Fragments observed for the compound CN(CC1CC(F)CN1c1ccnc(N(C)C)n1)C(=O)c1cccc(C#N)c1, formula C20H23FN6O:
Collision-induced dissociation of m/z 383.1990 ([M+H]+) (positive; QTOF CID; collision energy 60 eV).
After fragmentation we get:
moz = 95.0608 height = 15; moz = 102.0342 height = 54; moz = 108.0560 height = 15; moz = 109.0638 height = 16; moz = 122.0717 height = 65; moz = 130.0303 height = 100; moz = 189.1139 height = 30; moz = 203.1295 height = 38
